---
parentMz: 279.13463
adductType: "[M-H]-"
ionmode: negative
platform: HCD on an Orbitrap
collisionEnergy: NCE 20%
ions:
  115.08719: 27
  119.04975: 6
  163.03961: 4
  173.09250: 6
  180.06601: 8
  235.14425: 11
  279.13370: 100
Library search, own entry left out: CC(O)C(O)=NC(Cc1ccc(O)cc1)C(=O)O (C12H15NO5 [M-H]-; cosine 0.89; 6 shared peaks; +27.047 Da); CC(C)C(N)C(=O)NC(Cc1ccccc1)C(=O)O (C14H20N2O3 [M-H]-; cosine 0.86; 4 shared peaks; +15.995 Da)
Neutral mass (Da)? 280.1423
Formulas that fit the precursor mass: C12H22F2N2OS (-0.7 ppm), C14H20N2O4 (-1.4 ppm), C8H21N6O3P (+2.3 ppm), C15H21FN2S (+3.4 ppm), C14H23ClF2O (+4.8 ppm); 7 CHNOPSFCl formulas within 5 ppm
Give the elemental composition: C14H20N2O4
Label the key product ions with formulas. 235.14425 C13H19N2O2-; 180.06601 C9H10NO3-; 115.08719 C5H11N2O-
Annotation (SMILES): CC(C)C(N)C(=O)NC(Cc1ccc(O)cc1)C(=O)O
Exam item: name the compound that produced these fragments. Val-Tyr
